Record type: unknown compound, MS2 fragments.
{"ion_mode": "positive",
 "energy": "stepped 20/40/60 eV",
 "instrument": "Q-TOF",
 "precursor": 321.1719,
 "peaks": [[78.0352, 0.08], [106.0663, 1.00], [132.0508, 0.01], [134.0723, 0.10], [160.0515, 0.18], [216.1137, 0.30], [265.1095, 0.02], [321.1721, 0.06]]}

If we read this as [M+H]+, the neutral should be 321.1719 - 1.0073 = 320.1646 Da.
Elemental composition C19H20N4O (+2.8 ppm, RDBE 12), picked from 29 formulas within 10 ppm.
Peak-by-peak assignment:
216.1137 C12H14N3O+, loss of C7H7N
160.0515 C8H6N3O+, loss of C11H15N
134.0723 C7H8N3+, loss of C12H13NO
106.0663 C7H8N+, loss of C12H13N3O
78.0352 C5H4N+, loss of C14H17N3O
Annotation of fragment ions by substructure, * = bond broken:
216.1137 *n1c(NC(=O)CC2CC2)nc2ccccc21
160.0515 *C(=O)Nc1nc2ccccc2n1*
134.0723 *Nc1nc2ccccc2n1*
106.0663 *CCc1ccccn1
Our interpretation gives 2-cyclopropyl-N-{1-[2-(pyridin-2-yl)ethyl]-1H-1,3-benzodiazol-2-yl}acetamide (C19H20N4O): c1cccc(CCn2c(NC(=O)CC3CC3)nc3ccccc32)n1
